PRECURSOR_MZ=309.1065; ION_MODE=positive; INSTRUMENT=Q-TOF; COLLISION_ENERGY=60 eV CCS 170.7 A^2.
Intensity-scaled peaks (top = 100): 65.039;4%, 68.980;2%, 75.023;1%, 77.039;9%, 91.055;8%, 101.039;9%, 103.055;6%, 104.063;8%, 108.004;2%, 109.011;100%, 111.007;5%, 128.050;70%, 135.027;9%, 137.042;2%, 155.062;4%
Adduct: [M+H]+
Formula: C18H16N2OS
Smiles: O=C(NCCSc1ccccc1)c1ccc2ccccc2n1
